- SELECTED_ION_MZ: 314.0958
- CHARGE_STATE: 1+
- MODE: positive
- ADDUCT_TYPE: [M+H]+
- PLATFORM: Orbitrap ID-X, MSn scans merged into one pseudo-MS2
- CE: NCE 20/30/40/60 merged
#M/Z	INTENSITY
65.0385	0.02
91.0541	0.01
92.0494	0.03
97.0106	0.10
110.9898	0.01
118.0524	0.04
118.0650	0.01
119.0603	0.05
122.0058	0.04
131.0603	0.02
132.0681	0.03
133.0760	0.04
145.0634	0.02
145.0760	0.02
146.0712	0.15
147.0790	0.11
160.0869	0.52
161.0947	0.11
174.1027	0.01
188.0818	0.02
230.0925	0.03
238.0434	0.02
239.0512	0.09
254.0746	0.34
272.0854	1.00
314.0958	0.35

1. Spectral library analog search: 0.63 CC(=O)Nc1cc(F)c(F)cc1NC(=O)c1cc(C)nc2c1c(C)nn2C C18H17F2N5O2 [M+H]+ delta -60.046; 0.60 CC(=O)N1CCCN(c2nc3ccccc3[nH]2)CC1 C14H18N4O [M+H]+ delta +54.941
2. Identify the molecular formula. C16H15N3O2S
3. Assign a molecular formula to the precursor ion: C16H16N3O2S+
4. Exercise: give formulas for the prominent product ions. 272.0854 C14H14N3OS+; 254.0746 C14H12N3S+; 161.0947 C9H11N3+; 160.0869 C9H10N3+; 146.0712 C8H8N3+
5. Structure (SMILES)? CC(=O)N=c1n(C)c2ccccc2n1CC(=O)c1cccs1
